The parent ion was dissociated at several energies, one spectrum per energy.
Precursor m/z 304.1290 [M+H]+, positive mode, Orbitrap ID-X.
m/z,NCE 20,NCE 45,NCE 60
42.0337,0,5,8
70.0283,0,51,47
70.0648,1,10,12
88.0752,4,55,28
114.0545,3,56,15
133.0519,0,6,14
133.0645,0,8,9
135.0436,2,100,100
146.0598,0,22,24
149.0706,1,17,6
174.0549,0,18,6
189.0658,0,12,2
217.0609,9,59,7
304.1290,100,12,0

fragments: 217.0609 C11H9N2O3+, 189.0658 C10H9N2O2+, 174.0549 C10H8NO2+, 149.0706 C8H9N2O+, 114.0545 C5H8NO2+, 88.0752 C4H10NO+, 70.0648 C4H8N+, 70.0283 C3H4NO+
formula: C15H17N3O4
name: 2-[5-(4-METHOXYPHENYL)-1,3,4-OXADIAZOL-2-YL]-1-(MORPHOLIN-4-YL)ETHAN-1-ONE
smiles: COc1ccc(-c2nnc(CC(=O)N3CCOCC3)o2)cc1
